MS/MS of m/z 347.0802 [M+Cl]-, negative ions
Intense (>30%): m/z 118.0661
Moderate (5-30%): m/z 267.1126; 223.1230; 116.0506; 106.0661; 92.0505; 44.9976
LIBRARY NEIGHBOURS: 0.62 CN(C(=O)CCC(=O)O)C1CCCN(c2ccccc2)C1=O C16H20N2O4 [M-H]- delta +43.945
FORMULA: C17H16N2O4
SMILES: O1C(=O)N(c2ccccc2)CC1COC(=O)Nc1ccccc1
INSTRUMENT: Orbitrap ID-X, MSn scans merged into one pseudo-MS2
COLLISION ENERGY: merged NCE 15/20/40/60
